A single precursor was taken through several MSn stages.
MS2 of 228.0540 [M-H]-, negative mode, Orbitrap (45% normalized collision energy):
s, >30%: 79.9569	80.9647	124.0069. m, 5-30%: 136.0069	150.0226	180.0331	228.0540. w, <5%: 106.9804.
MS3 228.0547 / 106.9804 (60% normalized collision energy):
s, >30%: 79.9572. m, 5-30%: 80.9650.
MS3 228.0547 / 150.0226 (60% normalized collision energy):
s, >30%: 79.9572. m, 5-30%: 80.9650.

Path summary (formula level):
C6H14NO6S-, minus C4H11NO3 gives C2H3O3S-
C6H14NO6S-, minus C2H6O3 gives C4H8NO3S-
Best-fit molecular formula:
C6H15NO6S
Is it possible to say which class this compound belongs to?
Organic sulfonic acids and derivatives / Organosulfonic acids and derivatives
Identify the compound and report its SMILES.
O=S(=O)(O)CCNC(CO)(CO)CO
Identify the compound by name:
TES
